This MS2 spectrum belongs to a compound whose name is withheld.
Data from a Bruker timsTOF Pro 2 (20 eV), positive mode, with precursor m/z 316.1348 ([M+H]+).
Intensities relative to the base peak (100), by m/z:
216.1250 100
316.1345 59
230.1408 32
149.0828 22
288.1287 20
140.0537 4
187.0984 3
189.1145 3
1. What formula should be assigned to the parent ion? C14H18N7S+
2. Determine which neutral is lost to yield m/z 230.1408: C2H2N2S
3. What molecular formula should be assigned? C14H17N7S
4. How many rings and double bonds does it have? 10
5. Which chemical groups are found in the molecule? tertiary amine, aniline nitrogen, pyrrolidine, imidazole
6. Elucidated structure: c1(CN2CCC(Nc3ccc4nc(C)cn4n3)C2)csnn1
